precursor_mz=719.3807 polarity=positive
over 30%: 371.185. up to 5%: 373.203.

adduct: [2M+Na]+
neutral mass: 348.1950
formula: C21H24N4O
instrument: Bruker timsTOF Pro 2
collision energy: 20 eV
ccs: 261.6
